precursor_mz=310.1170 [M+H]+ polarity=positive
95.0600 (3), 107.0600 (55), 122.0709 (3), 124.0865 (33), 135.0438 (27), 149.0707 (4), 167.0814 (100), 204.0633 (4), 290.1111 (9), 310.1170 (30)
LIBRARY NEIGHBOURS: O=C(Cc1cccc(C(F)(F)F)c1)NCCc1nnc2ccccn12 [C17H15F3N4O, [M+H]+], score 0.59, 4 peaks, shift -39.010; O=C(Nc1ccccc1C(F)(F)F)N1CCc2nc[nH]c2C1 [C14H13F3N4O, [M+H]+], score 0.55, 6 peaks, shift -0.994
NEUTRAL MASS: 309.1089
CANDIDATE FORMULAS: C10H12FN9O2 (-0.2 ppm), C13H19F3NO2P (-2.7 ppm), C15H14F3N3O (+2.7 ppm), C14H19ClF3NO (-3.2 ppm), C9H16F5N3O3 (-4.7 ppm); 21 CHNOPSFCl formulas within 5 ppm
FORMULA: C15H14F3N3O
PRECURSOR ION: C15H15F3N3O+
SMILES: O=C(Cc1cccc(C(F)(F)F)c1)N1CCc2nc[nH]c2C1
NAME: 1-{1H,4H,5H,6H,7H-IMIDAZO[4,5-C]PYRIDIN-5-YL}-2-[3-(TRIFLUOROMETHYL)PHENYL]ETHAN-1-ONE
INSTRUMENT: Orbitrap ID-X
COLLISION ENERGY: NCE 30%
